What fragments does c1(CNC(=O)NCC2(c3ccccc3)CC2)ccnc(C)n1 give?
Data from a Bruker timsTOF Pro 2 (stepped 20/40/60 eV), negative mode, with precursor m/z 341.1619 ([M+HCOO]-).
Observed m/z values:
Strong: 122.072,295.156. Medium: 148.051. Weak: 93.046.
